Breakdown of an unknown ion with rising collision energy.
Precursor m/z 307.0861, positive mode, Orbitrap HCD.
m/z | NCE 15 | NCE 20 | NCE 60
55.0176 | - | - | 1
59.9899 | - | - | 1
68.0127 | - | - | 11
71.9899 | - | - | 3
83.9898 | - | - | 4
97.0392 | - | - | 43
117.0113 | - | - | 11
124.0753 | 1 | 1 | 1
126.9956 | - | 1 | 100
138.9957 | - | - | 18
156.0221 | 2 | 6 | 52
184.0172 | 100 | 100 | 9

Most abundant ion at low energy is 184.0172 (C6H6N3O2S+); at high energy it is 126.9956 (C4H3N2OS+).
1. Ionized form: [M+H]+
2. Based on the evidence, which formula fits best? C13H14N4O3S
3. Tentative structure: COc1cccc(NC(=O)CSc2nc(=O)cc(N)[nH]2)c1
